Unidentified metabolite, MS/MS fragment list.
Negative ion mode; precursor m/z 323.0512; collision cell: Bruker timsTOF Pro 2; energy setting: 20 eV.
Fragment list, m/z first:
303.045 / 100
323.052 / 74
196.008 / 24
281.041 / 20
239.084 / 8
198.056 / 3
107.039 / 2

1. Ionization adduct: [M-H]-
2. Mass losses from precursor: FH (hydrogen fluoride) to 303.045; C2H2O (ketene) to 281.041
3. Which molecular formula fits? C14H13FN2O4S
4. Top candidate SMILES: CC(=O)Nc1cc(S(=O)(=O)Nc2cccc(O)c2)ccc1F
5. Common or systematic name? N-{2-fluoro-5-[(3-hydroxyphenyl)sulfamoyl]phenyl}acetamide
